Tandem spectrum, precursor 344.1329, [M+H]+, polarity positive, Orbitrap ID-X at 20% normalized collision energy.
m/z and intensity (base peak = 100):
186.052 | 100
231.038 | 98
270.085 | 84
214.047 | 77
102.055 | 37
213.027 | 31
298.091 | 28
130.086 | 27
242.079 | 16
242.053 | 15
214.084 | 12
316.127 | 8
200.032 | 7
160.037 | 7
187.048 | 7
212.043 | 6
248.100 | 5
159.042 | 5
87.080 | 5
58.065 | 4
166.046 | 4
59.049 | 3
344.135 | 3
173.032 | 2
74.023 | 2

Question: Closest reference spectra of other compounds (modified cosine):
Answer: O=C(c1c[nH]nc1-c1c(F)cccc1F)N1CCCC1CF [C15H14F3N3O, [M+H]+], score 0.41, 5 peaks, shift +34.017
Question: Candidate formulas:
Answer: C14H16F3N5O2 (0.0 ppm), C19H19ClFN3 (+1.4 ppm), C12H21F3N3O3P (-4.8 ppm); 31 CHNOPSFCl formulas within 5 ppm
Question: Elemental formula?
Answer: C14H16F3N5O2
Question: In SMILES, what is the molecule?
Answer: CCOCCCNC(=O)c1nnn(-c2ccc(C(F)(F)F)cc2)n1
